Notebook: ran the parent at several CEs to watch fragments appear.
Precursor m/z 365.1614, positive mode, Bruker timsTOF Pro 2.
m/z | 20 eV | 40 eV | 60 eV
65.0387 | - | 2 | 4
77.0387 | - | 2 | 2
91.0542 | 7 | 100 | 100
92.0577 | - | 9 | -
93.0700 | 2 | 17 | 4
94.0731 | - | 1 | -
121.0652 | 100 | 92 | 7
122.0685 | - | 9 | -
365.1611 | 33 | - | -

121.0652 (C8H9O+) dominates at low energy and 91.0542 (C7H7+) at high energy.
Which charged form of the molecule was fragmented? [M+H]+
Propose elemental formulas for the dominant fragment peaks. 121.0652 C8H9O+, 93.0700 C7H9+, 91.0542 C7H7+
Proposed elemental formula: C20H20N4O3
Assigned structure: COc1ccccc1Cn1cnc2cc(C(=O)N3CCNC(=O)C3)ccc21
